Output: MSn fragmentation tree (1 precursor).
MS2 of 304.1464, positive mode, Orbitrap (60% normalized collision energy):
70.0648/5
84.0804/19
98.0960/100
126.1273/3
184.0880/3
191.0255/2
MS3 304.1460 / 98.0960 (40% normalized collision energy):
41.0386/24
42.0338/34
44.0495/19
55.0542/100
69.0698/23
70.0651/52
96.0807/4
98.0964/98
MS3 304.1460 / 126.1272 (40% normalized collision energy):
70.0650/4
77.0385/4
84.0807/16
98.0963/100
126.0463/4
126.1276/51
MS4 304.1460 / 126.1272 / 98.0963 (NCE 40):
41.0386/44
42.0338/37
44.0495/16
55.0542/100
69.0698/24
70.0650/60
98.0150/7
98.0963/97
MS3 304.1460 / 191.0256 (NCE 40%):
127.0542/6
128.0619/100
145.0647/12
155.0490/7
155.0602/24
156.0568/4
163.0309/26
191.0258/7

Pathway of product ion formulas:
C18H23ClNO+, minus C12H11ClO gives C6H12N+
C18H23ClNO+, minus C10H7ClO gives C8H16N+, minus C2H4 gives C6H12N+
C18H23ClNO+, minus C7H15N gives C11H8ClO+
Precursor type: [M+H]+. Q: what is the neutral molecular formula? C18H22ClNO. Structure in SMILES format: Clc1ccc(OCCCN2CCCCC2)c2ccccc12. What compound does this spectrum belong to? 4-chloro-1-naphthyl 3-(1-piperidinyl)propyl ether.
